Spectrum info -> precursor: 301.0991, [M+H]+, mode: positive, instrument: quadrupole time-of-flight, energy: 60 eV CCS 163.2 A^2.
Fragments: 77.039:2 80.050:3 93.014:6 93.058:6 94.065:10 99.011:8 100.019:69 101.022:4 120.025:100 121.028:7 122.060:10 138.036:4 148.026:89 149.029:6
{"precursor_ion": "C16H14FN2O3+", "fragments": "120.025 C7H3FN+; 100.019 C7H2N+; 94.065 C6H8N+", "formula": "C16H13FN2O3", "smiles": "c1(F)cccc(C(=O)N2CCOC(c3ccco3)C2)c1C#N", "name": "2-fluoro-6-[2-(furan-2-yl)morpholine-4-carbonyl]benzonitrile"}
